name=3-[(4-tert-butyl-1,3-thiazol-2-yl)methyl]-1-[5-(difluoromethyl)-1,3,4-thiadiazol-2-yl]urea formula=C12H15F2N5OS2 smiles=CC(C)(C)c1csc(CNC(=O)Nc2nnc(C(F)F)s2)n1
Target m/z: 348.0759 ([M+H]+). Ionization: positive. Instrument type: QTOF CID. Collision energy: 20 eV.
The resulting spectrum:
- 154.069 : 11
- 171.096 : 4
- 197.075 : 100 [C9H13N2OS+]
- 348.077 : 8 [C12H16F2N5OS2+]
Collision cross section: 176.9
